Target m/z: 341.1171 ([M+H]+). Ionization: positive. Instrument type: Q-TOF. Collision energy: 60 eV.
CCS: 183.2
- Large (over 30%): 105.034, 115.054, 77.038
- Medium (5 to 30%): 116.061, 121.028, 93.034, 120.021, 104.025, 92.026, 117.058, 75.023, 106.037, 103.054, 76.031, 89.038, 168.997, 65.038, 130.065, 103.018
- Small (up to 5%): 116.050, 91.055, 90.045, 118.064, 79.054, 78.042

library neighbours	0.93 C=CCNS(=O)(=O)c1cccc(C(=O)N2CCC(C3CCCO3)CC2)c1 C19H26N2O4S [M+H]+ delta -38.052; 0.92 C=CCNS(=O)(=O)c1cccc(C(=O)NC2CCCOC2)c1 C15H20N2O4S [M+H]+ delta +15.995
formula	C15H20N2O5S
smiles	C=CCNS(=O)(=O)c1cccc(C(=O)NCC2OCCCO2)c1
